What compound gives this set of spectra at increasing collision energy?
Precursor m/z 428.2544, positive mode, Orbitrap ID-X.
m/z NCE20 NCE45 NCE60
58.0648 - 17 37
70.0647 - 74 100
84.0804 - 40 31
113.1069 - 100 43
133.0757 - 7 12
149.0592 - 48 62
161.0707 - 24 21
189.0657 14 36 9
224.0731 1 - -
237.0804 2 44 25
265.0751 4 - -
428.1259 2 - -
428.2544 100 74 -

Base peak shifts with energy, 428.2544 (C24H34N3O4+) first, then 70.0647 (C4H8N+) at the top of the ramp.
Note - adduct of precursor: [M+H]+. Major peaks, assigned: 149.0592 C9H9O2+; 133.0757 C8H9N2+; 113.1069 C6H13N2+; 84.0804 C5H10N+; 70.0647 C4H8N+; 58.0648 C3H8N+. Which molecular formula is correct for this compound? C24H33N3O4. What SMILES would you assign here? CC1Oc2ccccc2OC1C(=O)N1CCC(OCC#CCN2CCN(C)CC2)CC1.
